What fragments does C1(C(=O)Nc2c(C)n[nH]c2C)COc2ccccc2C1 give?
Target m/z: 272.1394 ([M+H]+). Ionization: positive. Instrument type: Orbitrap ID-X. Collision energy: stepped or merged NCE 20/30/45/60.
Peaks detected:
- TALL [above 30% of base peak]: 272.1396 [C15H18N3O2+] 105.0697 [C8H9+] 112.0867 [C5H10N3+] 133.0647 [C9H9O+] 95.0602 [C5H7N2+]
- MEDIUM [5-30%]: 110.0712 [C5H8N3+] 166.0976 [C8H12N3O+] 42.0337 [C2H4N+]
